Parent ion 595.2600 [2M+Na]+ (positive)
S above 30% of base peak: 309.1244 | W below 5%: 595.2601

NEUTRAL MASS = 286.1351
FORMULA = C13H22N2O3S
PRECURSOR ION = C26H44N4NaO6S2+
INSTRUMENT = Bruker timsTOF Pro 2
COLLISION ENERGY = 20 eV
CCS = 239.4
